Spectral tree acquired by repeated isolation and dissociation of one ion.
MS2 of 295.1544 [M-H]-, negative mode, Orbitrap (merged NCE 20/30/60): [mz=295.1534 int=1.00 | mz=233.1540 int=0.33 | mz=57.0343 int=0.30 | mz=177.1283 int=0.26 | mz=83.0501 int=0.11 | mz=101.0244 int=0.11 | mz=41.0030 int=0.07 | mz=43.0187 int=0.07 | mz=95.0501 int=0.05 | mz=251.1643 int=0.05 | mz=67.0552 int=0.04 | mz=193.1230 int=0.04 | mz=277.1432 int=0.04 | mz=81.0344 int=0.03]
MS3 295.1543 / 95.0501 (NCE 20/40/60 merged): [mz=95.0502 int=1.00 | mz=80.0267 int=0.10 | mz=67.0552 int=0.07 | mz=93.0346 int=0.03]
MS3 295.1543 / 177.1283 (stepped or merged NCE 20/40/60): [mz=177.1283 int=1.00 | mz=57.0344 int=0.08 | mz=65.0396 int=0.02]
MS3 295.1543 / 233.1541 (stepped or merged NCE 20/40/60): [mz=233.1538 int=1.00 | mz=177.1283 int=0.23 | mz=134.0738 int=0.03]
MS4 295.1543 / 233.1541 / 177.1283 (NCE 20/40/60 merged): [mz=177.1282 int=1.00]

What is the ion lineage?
C16H23O5-, minus C10H16O4 gives C6H7O-
C16H23O5-, minus C4H6O4 gives C12H17O-
C16H23O5-, minus CH2O3 gives C15H21O2-, minus C3H4O gives C12H17O-
Formula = C16H24O5
Class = Lipids and lipid-like molecules > Fatty Acyls > Fatty acids and conjugates
Smiles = CC(=O)CCCC=CC1CC(O)CC1C(O)C=CC(=O)O
